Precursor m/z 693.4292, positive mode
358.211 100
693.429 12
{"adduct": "[2M+Na]+", "formula": "C18H29N3O3", "fragments": "358.211 C18H29N3NaO3+", "instrument": "Bruker timsTOF Pro 2", "collision_energy": "20 eV", "ccs": "264.5"}
